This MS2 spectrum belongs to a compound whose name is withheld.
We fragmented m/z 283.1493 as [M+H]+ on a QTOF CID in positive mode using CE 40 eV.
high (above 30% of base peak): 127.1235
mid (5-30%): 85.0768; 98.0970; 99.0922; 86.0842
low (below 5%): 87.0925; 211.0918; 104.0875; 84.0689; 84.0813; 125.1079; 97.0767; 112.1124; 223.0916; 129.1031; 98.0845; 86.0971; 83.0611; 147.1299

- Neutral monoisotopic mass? 282.1413
- Which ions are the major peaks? 127.1235 C7H15N2+, 98.0970 C6H12N+, 85.0768 C4H9N2+
- Fragment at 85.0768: C4H9N2+
- What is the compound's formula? C11H23FN2O3S
- Functional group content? alcohol, tertiary amine, sulfonamide, piperazine
- Structural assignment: CCC(CO)N1CCN(S(=O)(=O)CCCF)CC1
